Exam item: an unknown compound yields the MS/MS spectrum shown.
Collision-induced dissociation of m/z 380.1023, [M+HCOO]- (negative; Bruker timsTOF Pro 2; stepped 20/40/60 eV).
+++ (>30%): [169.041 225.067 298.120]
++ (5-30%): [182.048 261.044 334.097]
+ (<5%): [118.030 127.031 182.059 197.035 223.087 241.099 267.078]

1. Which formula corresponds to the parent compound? C16H18ClN3O3
2. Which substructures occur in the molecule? amide; alcohol; nitrile; benzene ring; piperidine; aryl chloride
3. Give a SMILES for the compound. CNC(=O)CC1(O)CCCN(C(=O)c2cc(C#N)ccc2Cl)C1
